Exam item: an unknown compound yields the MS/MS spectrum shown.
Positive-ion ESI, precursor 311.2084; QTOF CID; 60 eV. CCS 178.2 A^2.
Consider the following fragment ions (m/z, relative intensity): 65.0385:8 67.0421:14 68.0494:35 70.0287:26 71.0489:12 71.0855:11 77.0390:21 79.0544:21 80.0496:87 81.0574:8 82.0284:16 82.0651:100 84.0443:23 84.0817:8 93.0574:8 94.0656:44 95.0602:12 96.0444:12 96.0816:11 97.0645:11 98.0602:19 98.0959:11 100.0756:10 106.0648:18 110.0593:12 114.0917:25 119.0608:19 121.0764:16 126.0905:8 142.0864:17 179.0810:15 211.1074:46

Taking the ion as [M+H]+, the neutral mass is 311.2084 - 1.0073 = 310.2011 Da.
Only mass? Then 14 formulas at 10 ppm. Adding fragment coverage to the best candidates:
C15H26N4O3 +2.0 ppm, 100%
C13H28F2N4S +2.7 ppm, 55%
C9H27N8O2P +5.4 ppm, 61%
C13H23FN8 -6.0 ppm, 91%
C13H25F3N4O +9.9 ppm, 59%
Under C15H26N4O3, m/z 142.0864 reads as C7H12NO2+; under C13H23FN8 it has no valid formula.
Fragment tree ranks C15H26N4O3 first (+2.0 ppm, RDBE 5).
Product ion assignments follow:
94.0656 C6H8N+, loss of C9H19N3O3
82.0651 C5H8N+, loss of C10H19N3O3
80.0496 C5H6N+, loss of C10H21N3O3
70.0287 C3H4NO+, loss of C12H23N3O2
68.0494 C4H6N+, loss of C11H21N3O3
Taken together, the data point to COCC1CC(OC)CN1C(=O)c1cn(CCC(C)C)nn1 (C15H26N4O3).
A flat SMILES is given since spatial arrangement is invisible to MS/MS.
